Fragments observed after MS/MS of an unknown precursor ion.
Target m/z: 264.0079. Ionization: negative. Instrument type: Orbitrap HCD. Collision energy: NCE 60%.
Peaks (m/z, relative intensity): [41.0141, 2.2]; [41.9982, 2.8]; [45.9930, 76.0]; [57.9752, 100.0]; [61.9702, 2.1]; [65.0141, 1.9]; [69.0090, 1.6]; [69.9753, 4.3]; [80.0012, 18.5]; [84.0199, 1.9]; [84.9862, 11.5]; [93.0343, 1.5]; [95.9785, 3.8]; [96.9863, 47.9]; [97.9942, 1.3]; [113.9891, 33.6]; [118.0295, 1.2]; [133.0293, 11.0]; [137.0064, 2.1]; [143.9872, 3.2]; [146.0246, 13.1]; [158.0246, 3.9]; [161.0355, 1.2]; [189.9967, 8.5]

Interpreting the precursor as [M-H]- gives M = 264.0079 + 1.0073, i.e. 265.0152 Da.
A 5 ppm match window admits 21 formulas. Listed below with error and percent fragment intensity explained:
C7H11ClF3NO2S +0.2 ppm, 80%
C6H11F3NO3PS +0.9 ppm, 70%
C10H7N3O4S -2.1 ppm, 100%
C5H7F4N3O3S +2.8 ppm, 92%
Flag: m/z 118.0295 has no C5H7F4N3O3S-derived formula; C10H7N3O4S gives C7H4NO-.
On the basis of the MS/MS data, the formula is C10H7N3O4S (-2.1 ppm; 9 rings and double bonds).
Annotated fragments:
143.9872 C3H2N3O2S-, loss of C7H4O2
113.9891 C3H2N2OS-, loss of C7H4NO3
96.9863 C3HN2S-, loss of C7H5NO4
95.9785 C3N2S-, loss of C7H6NO4
84.9862 C2HN2S-, loss of C8H5NO4
45.9930 NO2-, loss of C10H6N2O2S
Interpreted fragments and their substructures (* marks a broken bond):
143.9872 *Nc1ncc([N+](=O)[O-])s1
113.9891 *c1ncc([N+](*)=O)s1
96.9863 *Nc1ncc(*)s1
95.9785 *Nc1ncc(*)s1
Identify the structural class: Benzenoids > Benzene and substituted derivatives > Benzoic acids and derivatives
So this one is Tizoxanide, C10H7N3O4S, with SMILES O=C(Nc1ncc([N+](=O)[O-])s1)c1ccccc1O.
